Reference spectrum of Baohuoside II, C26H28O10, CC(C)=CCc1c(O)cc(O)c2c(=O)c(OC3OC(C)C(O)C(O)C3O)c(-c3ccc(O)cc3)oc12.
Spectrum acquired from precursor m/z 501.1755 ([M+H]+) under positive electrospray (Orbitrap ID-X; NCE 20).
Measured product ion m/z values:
    71.0486, int 9 C4H7O+
    85.0279, int 13 C4H5O2+
    129.0540, int 8 C6H9O3+
    355.1173, int 100 C20H19O6+
